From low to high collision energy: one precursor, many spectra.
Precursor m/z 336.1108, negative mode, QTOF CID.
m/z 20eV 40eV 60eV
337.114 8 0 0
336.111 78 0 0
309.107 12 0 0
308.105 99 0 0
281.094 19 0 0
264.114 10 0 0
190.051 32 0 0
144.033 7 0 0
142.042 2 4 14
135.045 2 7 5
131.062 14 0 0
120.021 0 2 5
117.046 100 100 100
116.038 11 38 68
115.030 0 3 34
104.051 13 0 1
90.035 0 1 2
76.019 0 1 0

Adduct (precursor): [M-H]-. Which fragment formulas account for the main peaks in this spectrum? 190.051 C10H8NO3-, 104.051 C7H6N-. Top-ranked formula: C17H15N5O3. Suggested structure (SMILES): COC(=O)c1ccc(CNC(=O)c2ccc(-n3cnnn3)cc2)cc1.
